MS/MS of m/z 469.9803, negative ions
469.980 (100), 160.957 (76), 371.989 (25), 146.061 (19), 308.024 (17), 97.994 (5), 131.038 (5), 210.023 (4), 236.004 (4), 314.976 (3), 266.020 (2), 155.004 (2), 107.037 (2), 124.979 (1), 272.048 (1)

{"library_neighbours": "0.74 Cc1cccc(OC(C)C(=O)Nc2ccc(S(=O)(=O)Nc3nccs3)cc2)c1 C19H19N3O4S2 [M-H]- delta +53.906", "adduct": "[M-H]-", "formula": "C18H15Cl2N3O4S2", "fragments": "308.024 C15H12Cl2NO2-, 210.023 C9H8NO3S-, 160.957 C6H3Cl2O-, 146.061 C9H8NO-, 97.994 C3H2N2S-", "smiles": "CC(Oc1ccc(Cl)cc1Cl)C(=O)Nc1ccc(S(=O)(=O)Nc2nccs2)cc1", "instrument": "Bruker timsTOF Pro 2", "collision_energy": "stepped 20/40/60 eV", "ccs": "204.0"}
